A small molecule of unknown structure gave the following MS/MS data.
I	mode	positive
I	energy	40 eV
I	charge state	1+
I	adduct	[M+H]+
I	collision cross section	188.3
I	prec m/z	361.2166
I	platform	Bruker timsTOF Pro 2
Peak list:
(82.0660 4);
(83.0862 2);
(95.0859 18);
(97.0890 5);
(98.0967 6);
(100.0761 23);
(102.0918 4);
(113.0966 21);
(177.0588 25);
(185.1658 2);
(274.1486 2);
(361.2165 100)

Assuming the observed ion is [M+H]+, M is 361.2166 - 1.0073 = 360.2093 Da.
Formula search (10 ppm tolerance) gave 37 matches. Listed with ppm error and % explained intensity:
C15H26F2N6O2 +2.2 ppm, 96%
C17H32N2O4S +2.9 ppm, 96%
C18H25FN6O +5.4 ppm, 74%
C10H29FN8O3S +7.2 ppm, 81%
The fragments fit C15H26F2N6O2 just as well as C17H32N2O4S, but the true formula is C17H32N2O4S (+2.9 ppm, RDBE 3).
How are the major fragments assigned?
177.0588 C7H13O3S+, loss of C10H20N2O
113.0966 C7H13O+, loss of C10H20N2O3S
100.0761 C5H10NO+, loss of C12H23NO3S; methylene-morpholinium
98.0967 C6H12N+, loss of C11H21NO4S
95.0859 C7H11+, loss of C10H22N2O4S
Match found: C17H32N2O4S / O=S(=O)(CCC1CCOCC1)N1CCCC(CN2CCOCC2)C1
